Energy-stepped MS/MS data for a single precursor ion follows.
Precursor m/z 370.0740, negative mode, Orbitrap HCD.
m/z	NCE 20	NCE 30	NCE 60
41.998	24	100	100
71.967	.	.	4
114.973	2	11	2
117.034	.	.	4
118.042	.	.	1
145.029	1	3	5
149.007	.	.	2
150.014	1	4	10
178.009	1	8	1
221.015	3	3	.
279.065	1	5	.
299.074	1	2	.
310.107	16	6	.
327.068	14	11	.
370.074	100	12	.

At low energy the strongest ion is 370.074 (C19H16NO5S-), but at high energy 41.998 (CNO-) outgrows it.
adduct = [M-H]-
fragments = 327.068 C18H15O4S-; 310.107 C18H16NO4-; 114.973 C3HNO2S-; 41.998 CNO-
formula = C19H17NO5S
smiles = COc1cccc(C(=O)COc2ccc(CC3SC(=O)NC3=O)cc2)c1
